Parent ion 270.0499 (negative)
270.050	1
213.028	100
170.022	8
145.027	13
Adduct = [M-H]-
Formula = C11H8F3N3O2
Fragments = 170.022 C8H3F3N-; 145.027 C7H4F3-
Smiles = c1ccc(C(=O)Nc2nc(C)no2)cc1C(F)(F)F
Name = N-(3-methyl-1,2,4-oxadiazol-5-yl)-3-(trifluoromethyl)benzamide
Instrument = Bruker timsTOF Pro 2
Collision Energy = 40 eV
Ccs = 156.2
